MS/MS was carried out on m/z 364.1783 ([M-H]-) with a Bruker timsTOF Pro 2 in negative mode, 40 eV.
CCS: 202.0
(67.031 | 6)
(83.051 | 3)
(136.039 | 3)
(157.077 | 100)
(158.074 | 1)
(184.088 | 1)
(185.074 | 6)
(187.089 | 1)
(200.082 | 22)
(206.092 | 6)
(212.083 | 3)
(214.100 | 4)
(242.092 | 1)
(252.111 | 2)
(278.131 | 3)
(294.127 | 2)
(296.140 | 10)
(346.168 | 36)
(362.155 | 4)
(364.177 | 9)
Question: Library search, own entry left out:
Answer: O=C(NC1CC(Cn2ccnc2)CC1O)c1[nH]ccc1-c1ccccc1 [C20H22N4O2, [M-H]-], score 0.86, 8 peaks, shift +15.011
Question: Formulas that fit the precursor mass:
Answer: C12H25ClFN9O (+0.3 ppm), C20H23N5O2 (+1.1 ppm), C17H27ClF3N3 (+2.8 ppm), C12H27N7O4S (+2.9 ppm), C17H33ClNO3P (-8.4 ppm); 42 CHNOPSFCl formulas within 10 ppm
Question: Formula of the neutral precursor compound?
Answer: C20H23N5O2
Question: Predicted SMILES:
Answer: Cc1nnc2ccc(C(=O)NC3CC(Cn4cccn4)CC3O)cc2c1C
